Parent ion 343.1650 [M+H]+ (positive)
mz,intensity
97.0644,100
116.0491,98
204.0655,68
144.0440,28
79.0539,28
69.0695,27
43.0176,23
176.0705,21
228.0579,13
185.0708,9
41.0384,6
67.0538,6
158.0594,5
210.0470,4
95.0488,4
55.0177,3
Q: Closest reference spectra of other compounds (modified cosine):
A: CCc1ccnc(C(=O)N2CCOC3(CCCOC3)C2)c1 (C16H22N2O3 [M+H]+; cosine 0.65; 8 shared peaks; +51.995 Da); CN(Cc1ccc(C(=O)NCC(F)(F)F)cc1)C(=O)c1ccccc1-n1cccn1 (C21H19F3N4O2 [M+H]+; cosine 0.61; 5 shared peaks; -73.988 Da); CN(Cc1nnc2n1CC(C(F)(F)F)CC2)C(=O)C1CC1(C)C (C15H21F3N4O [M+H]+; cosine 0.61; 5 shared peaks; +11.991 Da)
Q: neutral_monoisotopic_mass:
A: 342.1580
Q: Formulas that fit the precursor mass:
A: C19H22N2O4 (-0.7 ppm), C14H23ClN6O2 (+1.8 ppm), C13H28Cl2N4O2 (-3.5 ppm), C10H21F3N8S (+4.5 ppm); 28 CHNOPSFCl formulas within 5 ppm
Q: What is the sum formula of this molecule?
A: C19H22N2O4
Q: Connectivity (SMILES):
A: Cc1oc(-c2ccccc2)nc1C(=O)N1CCOC2(CCCOC2)C1
Q: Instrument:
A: Orbitrap ID-X
Q: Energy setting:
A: 60% (normalized)
